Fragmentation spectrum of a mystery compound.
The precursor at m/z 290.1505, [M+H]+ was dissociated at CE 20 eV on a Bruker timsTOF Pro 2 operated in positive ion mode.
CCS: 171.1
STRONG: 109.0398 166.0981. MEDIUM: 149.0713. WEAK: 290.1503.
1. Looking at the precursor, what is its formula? C15H20N3O3+
2. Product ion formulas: 166.0981 C8H12N3O+, 149.0713 C8H9N2O+, 109.0398 C5H5N2O+
3. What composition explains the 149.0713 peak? C8H9N2O+
4. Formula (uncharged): C15H19N3O3
5. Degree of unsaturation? 8
6. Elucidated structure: COc1ccc(OC(C)CNC(=O)c2cc(C)n[nH]2)cc1
7. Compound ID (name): N-[2-(4-methoxyphenoxy)propyl]-3-methyl-1H-pyrazole-5-carboxamide
